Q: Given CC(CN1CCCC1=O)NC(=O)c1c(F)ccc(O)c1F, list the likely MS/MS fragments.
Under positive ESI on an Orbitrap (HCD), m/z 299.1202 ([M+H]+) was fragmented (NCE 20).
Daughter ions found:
m/z: 125.1069 126.0909 214.0673 281.1096 299.1203
rel_int: 24 100 11 3 20
label: [C7H13N2+] [C7H12NO+] [C10H10F2NO2+] [C14H15F2N2O2+] [C14H17F2N2O3+]
